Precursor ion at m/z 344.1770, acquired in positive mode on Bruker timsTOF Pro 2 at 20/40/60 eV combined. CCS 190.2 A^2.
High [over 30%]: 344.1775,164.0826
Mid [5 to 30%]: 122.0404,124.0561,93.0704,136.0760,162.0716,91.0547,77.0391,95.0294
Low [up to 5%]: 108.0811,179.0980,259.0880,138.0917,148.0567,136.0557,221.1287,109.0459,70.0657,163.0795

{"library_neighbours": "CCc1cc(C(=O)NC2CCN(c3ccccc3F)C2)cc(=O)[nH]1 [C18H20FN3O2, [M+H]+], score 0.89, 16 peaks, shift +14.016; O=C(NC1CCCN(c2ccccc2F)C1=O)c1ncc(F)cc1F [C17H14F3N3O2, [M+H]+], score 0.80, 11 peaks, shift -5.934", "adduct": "[M+H]+", "formula": "C19H22FN3O2", "smiles": "CCCc1cc(C(=O)NC2CCN(c3ccccc3F)C2)cc(=O)[nH]1"}
